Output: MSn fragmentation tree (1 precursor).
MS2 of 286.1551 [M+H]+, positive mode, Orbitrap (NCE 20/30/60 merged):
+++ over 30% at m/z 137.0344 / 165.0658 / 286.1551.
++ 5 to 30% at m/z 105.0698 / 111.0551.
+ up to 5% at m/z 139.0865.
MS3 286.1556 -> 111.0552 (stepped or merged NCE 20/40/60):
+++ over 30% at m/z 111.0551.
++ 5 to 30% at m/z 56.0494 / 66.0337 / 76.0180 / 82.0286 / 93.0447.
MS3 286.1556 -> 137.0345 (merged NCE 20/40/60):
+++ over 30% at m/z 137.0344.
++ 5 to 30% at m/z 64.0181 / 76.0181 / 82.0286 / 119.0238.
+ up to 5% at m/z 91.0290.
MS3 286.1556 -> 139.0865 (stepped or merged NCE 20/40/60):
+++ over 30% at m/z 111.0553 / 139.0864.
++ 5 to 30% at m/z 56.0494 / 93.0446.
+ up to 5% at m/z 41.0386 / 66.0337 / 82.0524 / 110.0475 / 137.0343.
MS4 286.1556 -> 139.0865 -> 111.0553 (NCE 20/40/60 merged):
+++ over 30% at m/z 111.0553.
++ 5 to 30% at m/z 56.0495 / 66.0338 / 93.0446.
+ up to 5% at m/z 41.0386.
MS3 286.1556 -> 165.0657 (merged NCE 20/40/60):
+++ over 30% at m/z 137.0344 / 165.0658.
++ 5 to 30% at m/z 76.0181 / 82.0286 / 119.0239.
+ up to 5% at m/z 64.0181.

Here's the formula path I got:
C16H20N3O2+ -(C11H13NO)-> C5H7N2O+
C16H20N3O2+ -(C10H15N)-> C6H5N2O2+
C16H20N3O2+ -(C9H9NO)-> C7H11N2O+ -(C2H4)-> C5H7N2O+
C16H20N3O2+ -(C8H11N)-> C8H9N2O2+
{"formula": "C16H19N3O2", "name": "3-(1-ethyl-6-oxo-1,6-dihydropyridin-3-yl)-1-[(1S)-1-phenylethyl]urea", "smiles": "CCn1cc(NC(=O)NC(C)c2ccccc2)ccc1=O"}
